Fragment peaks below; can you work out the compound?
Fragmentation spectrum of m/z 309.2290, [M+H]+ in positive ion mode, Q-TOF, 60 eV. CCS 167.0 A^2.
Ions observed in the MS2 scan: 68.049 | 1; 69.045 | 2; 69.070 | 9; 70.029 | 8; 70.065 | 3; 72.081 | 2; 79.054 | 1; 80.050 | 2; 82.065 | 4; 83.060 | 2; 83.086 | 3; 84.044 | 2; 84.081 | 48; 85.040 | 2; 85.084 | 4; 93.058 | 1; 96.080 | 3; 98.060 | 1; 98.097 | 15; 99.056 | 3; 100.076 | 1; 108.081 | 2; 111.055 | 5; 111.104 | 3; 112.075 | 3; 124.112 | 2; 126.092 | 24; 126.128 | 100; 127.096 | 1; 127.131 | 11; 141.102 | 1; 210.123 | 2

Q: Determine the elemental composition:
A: C16H28N4O2
Q: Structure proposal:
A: Cc1nnc(C2CN(CCN3CCC(C)CC3)CC(C)O2)o1
